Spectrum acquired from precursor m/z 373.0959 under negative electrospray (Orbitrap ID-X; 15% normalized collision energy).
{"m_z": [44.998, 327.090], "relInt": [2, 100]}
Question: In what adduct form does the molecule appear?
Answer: [M+HCOO]-
Question: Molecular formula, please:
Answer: C18H17ClN2O2
Question: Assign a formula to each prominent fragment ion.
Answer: 327.090 C18H16ClN2O2-
Question: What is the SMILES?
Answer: O=C(NC(CO)Cc1c[nH]c2ccccc12)c1ccc(Cl)cc1
